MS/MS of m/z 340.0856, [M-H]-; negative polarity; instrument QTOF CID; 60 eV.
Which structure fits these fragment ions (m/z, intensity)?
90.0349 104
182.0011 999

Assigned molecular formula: C18H16ClN3O2. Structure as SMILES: COc1cc(Cl)c(C)cc1NC(=O)c1ccc(-n2cccn2)cc1. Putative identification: N-(4-chloro-2-methoxy-5-methylphenyl)-4-(1H-pyrazol-1-yl)benzamide.
